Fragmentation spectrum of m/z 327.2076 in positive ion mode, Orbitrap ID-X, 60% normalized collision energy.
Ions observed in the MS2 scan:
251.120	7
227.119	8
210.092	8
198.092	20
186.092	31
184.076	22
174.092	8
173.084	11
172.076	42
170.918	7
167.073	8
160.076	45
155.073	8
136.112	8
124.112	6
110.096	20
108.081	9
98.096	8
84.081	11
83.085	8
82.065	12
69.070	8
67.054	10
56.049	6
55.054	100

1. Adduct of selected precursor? [M+H]+
2. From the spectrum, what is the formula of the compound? C20H26N2O2
3. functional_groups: alcohol; methoxy; tertiary amine; benzene ring; pyridine; piperidine
4. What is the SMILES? CCC1CN2CCC1CC2C(O)c1ccnc2ccc(OC)cc12
